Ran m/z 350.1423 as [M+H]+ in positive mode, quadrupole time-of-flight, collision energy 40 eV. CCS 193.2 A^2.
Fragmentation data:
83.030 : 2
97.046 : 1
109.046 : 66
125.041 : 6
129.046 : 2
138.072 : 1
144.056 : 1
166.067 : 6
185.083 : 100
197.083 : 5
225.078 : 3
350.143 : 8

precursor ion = C19H17FN5O+
diagnostic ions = 109.046 = fluorobenzyl
formula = C19H16FN5O
rdbe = 14
smiles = Fc1ccccc1CNC(=O)Cn1c(C)nnc1-c1cccc(C#N)c1
name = 2-[3-(3-cyanophenyl)-5-methyl-4H-1,2,4-triazol-4-yl]-N-[(2-fluorophenyl)methyl]acetamide
